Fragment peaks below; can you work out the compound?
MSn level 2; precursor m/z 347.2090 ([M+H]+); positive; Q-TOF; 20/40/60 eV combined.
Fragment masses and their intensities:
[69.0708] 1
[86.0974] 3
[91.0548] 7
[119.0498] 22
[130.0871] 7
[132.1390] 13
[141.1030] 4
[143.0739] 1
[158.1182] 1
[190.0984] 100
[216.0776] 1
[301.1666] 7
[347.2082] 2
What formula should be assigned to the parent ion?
C18H27N4O3+
Give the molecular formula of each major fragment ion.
301.1666 C16H21N4O2+; 190.0984 C10H12N3O+; 132.1390 C7H18NO+; 130.0871 C6H12NO2+; 91.0548 C7H7+
Can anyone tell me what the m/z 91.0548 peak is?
C7H7+
Which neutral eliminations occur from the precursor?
C2H6O (ethanol) to 301.1666
Chemical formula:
C18H26N4O3
Degree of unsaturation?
8
Give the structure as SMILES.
CCOCC(NC(=O)NCc1noc(-c2ccccc2C)n1)C(C)C
